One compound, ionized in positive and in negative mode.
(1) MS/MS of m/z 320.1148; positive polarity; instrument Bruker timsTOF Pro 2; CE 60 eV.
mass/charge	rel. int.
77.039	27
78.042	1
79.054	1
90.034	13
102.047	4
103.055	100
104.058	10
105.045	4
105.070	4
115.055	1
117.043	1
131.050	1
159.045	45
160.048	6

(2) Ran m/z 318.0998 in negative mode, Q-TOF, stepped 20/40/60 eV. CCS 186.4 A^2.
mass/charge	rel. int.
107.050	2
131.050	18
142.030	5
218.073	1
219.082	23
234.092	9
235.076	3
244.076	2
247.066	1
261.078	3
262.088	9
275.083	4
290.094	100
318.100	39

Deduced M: 319.1075 from 320.1148 as [M+H]+, 319.1071 from 318.0998 as [M-H]-.
- What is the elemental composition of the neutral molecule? C17H13N5O2
- Which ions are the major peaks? from the [M+H]+ precursor, 159.045 C10H7O2+, 105.070 C8H9+, 103.055 C8H7+, 90.034 C6H4N+, 77.039 C6H5+
- Canonical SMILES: Cc1cccc2cc(C(=O)Nc3cccc(-c4nnn[nH]4)c3)oc12
